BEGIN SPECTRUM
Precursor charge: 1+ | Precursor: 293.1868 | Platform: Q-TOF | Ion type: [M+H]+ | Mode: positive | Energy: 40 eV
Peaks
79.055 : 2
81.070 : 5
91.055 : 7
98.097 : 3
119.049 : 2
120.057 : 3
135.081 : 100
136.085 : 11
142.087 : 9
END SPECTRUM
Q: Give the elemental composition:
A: C16H24N2O3
Q: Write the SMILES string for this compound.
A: CC1CN(C(=O)NCc2ccc(OC)c(C)c2)CC1CO
